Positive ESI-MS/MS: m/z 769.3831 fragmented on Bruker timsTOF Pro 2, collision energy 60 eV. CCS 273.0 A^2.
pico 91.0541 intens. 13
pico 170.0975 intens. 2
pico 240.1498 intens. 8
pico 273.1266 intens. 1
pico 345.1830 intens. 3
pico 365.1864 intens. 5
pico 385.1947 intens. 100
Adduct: [2M+H]+
Formula: C20H22F2N6
Smiles: FC(F)c1nnc2ccc(N3CC4CCN(Cc5ccccc5)CC4C3)nn12
